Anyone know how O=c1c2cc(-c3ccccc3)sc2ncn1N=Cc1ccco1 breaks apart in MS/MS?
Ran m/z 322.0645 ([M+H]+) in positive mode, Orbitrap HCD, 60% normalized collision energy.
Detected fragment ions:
MZ,relative abundance,Ion
229.0429,100.0,C12H9N2OS+
94.0283,52.0,C5H4NO+
186.0369,32.4,
202.0319,28.9,
174.0369,19.8,
228.0351,13.8,C12H8N2OS+
211.0323,10.9,C12H7N2S+
130.0648,10.1,
140.0492,8.5,
212.0163,8.4,C12H6NOS+
147.0260,6.1,
146.0181,5.3,
